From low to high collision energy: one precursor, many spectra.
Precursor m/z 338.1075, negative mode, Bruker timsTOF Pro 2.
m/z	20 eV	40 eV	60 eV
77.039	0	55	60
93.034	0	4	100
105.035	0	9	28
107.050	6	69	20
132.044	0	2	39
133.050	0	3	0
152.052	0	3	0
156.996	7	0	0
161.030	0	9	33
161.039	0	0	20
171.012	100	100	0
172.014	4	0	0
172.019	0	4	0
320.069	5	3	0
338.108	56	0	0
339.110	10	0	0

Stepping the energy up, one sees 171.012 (C7H7O3S-) lose its lead to 93.034 (C6H5O-).
- Ion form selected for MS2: [M-H]-
- Determine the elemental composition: C16H21NO5S
- Structure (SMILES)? O(C)c1ccccc1S(=O)(=O)N1C(C(=O)O)CC2CCCCC21
